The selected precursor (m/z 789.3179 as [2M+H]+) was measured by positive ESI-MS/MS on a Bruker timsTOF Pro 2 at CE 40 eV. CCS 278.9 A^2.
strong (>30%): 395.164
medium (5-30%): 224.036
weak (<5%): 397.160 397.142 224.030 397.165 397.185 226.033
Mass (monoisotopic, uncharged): 394.1562
What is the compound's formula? C19H26N2O5S
Groups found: amide, aniline nitrogen, sulfonamide, benzene ring, morpholine
Compound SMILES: CC1CN(C(=O)c2ccc(N3CCCS3(=O)=O)cc2)CC2(CCOCC2)O1
